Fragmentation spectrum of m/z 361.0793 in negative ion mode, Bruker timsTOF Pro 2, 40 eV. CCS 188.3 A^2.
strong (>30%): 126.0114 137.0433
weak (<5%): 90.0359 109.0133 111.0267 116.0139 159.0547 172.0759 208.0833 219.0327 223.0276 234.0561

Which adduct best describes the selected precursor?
[M-H]-
Monoisotopic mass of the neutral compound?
362.0856
Elemental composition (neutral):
C18H19ClN2O2S
Precursor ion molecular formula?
C18H18ClN2O2S-
Structural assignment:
CN(CC(=O)Nc1ccccc1Cl)C(=O)c1cc2c(s1)CCCC2
